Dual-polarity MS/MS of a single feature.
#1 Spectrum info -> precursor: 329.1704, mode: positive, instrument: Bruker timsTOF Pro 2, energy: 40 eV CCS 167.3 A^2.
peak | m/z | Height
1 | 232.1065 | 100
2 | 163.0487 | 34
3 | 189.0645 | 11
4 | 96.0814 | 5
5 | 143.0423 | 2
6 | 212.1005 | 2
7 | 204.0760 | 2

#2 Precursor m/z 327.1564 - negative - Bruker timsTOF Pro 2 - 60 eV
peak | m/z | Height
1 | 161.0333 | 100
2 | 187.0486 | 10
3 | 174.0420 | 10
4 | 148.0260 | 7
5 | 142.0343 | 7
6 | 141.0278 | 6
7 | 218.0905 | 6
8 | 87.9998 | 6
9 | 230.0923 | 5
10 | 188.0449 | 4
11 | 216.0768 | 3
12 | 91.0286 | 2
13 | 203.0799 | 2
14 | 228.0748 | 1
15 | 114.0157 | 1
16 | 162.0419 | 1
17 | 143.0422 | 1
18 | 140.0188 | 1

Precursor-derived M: 328.1631 from 329.1704 as [M+H]+; 328.1637 from 327.1564 as [M-H]-.
1. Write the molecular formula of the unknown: C14H19F3N6
2. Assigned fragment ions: from the [M+H]+ precursor, 232.1065 C10H13F3N3+; 189.0645 C8H8F3N2+; 163.0487 C6H6F3N2+; 96.0814 C6H10N+
3. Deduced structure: CCn1ncnc1CN1CCCC(c2ncc(C(F)(F)F)[nH]2)C1
